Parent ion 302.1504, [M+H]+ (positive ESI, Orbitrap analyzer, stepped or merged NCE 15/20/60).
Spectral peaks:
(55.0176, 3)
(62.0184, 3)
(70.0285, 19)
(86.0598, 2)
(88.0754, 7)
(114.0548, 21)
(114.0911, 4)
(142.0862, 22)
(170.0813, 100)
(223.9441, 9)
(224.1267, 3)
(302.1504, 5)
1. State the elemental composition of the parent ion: C16H20N3O3+
2. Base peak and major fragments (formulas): 142.0862 C7H12NO2+, 114.0911 C6H12NO+, 114.0548 C5H8NO2+, 88.0754 C4H10NO+, 70.0285 C3H4NO+, 55.0176 C3H3O+
3. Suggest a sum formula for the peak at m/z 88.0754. C4H10NO+
4. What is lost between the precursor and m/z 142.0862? C9H8N2O
5. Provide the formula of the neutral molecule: C16H19N3O3
6. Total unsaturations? 9
7. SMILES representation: Cc1ccccc1-c1noc(CCC(=O)N2CCOCC2)n1
